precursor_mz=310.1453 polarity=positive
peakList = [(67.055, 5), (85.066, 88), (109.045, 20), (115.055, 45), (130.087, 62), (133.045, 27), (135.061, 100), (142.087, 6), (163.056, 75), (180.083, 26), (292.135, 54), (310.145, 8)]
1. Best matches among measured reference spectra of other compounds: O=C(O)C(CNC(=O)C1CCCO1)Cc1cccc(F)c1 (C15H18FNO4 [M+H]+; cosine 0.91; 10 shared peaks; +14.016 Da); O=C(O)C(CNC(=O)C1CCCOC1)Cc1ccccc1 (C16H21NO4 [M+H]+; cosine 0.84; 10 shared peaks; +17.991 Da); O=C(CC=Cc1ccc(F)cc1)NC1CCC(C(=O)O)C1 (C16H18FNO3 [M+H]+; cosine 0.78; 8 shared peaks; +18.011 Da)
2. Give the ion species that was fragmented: [M+H]+
3. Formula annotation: C16H20FNO4
4. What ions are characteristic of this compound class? 109.045 = fluorobenzyl
5. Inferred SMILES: C1CCC(C(=O)NCC(Cc2cccc(F)c2)C(=O)O)OC1
6. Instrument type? Bruker timsTOF Pro 2
7. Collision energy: 20/40/60 eV combined
8. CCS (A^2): 167.2
